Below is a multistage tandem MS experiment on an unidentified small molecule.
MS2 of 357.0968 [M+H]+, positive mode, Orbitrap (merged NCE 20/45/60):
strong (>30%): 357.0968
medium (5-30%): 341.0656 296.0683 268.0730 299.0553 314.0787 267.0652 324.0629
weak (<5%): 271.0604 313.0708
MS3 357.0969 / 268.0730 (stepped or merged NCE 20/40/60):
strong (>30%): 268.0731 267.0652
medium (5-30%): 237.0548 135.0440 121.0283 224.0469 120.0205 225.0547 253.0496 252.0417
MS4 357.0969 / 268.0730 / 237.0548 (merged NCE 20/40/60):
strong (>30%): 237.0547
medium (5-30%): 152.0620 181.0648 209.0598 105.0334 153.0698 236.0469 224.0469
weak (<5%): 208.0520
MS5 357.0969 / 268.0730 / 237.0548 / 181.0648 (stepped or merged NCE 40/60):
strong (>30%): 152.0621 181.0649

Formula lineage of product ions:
C19H17O7+, minus C3H5O3 gives C16H12O4+, minus CH3O gives C15H9O3+, minus C2O2 gives C13H9O+
FORMULA: C19H16O7
SMILES: COc1ccc(-c2oc3cc4c(c(OC)c3c(=O)c2OC)OCO4)cc1
NAME: 7,9-dimethoxy-6-(4-methoxyphenyl)-[1,3]dioxolo[4,5-g]chromen-8-one
